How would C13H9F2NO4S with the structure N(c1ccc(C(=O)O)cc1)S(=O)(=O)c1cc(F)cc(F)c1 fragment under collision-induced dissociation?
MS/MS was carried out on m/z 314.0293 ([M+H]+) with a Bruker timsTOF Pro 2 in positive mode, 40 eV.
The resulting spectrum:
mz,intensity
81.034,26
91.042,35
92.025,18
92.050,36
93.057,22
108.045,100
109.053,9
119.037,61
120.046,28
136.040,36
137.047,78
296.018,8
CCS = 172.9
